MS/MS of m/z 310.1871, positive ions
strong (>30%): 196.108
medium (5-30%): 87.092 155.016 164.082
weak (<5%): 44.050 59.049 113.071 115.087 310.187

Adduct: [M+H]+
Neutral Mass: 309.1801
Candidate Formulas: C12H25F2N5S (-0.2 ppm), C14H23N5O3 (-0.9 ppm), C9H24ClN9O (+1.9 ppm), C11H24FN5O4 (-4.6 ppm), C14H26ClF2N3 (+4.8 ppm); 7 CHNOPSFCl formulas within 5 ppm
Formula: C14H23N5O3
Groups: lactam; methoxy; urea; piperazine; pyrazole
Name: N-[1-(2-methoxyethyl)-3,5-dimethyl-1H-pyrazol-4-yl]-2-methyl-3-oxopiperazine-1-carboxamide
Smiles: COCCn1nc(C)c(NC(=O)N2CCNC(=O)C2C)c1C
Instrument: Orbitrap ID-X
Collision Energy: NCE 30
